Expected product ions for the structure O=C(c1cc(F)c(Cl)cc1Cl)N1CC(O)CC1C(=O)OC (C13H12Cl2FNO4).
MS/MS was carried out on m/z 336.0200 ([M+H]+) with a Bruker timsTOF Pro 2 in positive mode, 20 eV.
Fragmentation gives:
m/e;rel_int
276.000;100.0
190.947;73.9
336.021;11.4
303.994;7.8
